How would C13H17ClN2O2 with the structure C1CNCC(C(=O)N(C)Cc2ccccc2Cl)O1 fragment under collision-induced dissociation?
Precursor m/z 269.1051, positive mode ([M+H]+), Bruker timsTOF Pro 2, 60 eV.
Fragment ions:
dominant (>30%): 89.039 125.016
intermediate (5-30%): 86.060 90.046 99.000
minor (<5%): 72.984
Collision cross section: 159.2
